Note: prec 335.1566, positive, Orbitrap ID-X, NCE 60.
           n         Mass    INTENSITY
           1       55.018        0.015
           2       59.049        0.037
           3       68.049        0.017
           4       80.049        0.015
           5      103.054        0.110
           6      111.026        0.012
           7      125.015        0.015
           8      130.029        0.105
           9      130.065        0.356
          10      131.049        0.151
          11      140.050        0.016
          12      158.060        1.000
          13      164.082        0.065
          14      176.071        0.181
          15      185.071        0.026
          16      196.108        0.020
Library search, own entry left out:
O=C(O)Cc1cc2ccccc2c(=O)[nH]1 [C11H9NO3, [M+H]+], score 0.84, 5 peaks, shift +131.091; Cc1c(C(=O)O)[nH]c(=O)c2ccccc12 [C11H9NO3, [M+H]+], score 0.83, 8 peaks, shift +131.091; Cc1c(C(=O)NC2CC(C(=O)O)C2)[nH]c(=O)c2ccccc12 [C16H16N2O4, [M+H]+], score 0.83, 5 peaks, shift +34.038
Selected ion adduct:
[M+H]+
Identify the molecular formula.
C18H20F2N2O2
Product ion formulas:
158.060 C10H8NO+, 130.065 C9H8N+
Which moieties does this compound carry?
amide, benzene ring, pyridine
Structure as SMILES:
Cc1c(C(=O)NC2CCC(C(F)F)CC2)[nH]c(=O)c2ccccc12
